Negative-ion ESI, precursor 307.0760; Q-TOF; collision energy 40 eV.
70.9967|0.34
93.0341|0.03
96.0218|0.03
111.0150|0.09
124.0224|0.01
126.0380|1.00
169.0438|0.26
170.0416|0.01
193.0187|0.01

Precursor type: [M-H]-. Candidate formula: C14H16N2O4S. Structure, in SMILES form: CCc1nc(C)c(C(=O)NCc2cc(C)c(C(=O)O)o2)s1.
